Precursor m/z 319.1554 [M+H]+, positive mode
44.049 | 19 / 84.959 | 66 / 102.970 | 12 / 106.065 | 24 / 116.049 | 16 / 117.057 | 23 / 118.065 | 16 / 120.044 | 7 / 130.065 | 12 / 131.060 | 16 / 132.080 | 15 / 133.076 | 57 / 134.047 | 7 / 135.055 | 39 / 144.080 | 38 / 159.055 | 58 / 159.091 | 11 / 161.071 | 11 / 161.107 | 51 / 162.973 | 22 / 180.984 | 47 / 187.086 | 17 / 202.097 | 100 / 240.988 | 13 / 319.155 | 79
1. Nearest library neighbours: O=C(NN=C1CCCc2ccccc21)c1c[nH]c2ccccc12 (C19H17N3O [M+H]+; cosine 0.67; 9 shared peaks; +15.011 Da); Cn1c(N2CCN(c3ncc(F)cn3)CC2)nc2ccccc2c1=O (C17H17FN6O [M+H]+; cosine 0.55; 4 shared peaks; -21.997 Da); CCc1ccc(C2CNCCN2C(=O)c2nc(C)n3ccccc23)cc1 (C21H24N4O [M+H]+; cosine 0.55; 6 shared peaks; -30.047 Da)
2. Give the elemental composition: C19H18N4O
3. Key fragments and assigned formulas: 202.097 C11H12N3O+, 187.086 C11H11N2O+, 161.107 C10H13N2+, 159.055 C9H7N2O+, 144.080 C10H10N+, 133.076 C8H9N2+, 117.057 C8H7N+, 44.049 C2H6N+
4. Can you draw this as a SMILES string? O=C(NCCn1ccc2ccccc21)Nc1c[nH]c2ccccc12
5. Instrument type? Orbitrap ID-X
6. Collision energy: merged NCE 20/30/45/60
